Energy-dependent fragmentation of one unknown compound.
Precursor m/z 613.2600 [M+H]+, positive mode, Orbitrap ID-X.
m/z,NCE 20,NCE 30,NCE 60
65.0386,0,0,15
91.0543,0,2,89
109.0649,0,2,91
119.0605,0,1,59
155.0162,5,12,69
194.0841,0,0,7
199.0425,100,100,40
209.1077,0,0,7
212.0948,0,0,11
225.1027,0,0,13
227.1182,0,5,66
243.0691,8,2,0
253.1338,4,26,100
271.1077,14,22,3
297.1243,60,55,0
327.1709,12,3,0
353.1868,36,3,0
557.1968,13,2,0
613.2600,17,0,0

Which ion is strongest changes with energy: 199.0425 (C9H11O3S+) at the low end, 253.1338 (C16H17N2O+) at the high end.
Main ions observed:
557.1968 C28H33N2O8S+; 353.1868 C21H25N2O3+; 327.1709 C19H23N2O3+; 297.1243 C17H17N2O3+; 271.1077 C15H15N2O3+; 253.1338 C16H17N2O+; 227.1182 C14H15N2O+; 225.1027 C14H13N2O+
What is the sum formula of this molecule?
C32H40N2O8S
Give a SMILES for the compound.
O=C(OC(C)(C)C)N(C)c1ccc(C=Cc2ccc(OCCOCCOCCOS(=O)(=O)c3ccc(C)cc3)nc2)cc1
